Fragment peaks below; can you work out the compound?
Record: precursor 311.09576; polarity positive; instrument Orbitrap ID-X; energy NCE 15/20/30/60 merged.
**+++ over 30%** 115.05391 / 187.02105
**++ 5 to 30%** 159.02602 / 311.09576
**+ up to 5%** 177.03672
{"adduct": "[M+H]+", "neutral_mass": "310.0888", "precursor_ion": "C16H15N4OS+", "fragments": "187.02105 C11H7OS+, 159.02602 C10H7S+", "formula": "C16H14N4OS", "rdbe": "12", "groups": "amide; benzene ring; thiophene", "smiles": "O=C(c1ccc(-c2ccsc2)cc1)N1CC(n2nccn2)C1"}
